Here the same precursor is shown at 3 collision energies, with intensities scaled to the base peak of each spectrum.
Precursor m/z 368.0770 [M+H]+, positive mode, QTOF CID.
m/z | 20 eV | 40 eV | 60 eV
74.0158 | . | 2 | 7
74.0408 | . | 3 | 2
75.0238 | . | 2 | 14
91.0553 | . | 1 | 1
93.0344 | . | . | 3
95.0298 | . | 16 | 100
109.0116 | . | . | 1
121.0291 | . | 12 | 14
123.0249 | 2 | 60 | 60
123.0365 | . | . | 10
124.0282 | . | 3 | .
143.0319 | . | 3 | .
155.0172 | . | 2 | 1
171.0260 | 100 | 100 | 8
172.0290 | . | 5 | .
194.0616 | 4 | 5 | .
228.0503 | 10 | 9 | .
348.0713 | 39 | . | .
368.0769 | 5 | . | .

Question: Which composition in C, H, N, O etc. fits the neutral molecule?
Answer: C17H15F2NO4S
Question: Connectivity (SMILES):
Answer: O=C(c1ccccc1OC(F)F)N1CCS(=O)(=O)c2ccccc2C1
Question: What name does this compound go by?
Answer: 4-[2-(difluoromethoxy)benzoyl]-2,3,4,5-tetrahydro-1lambda6,4-benzothiazepine-1,1-dione
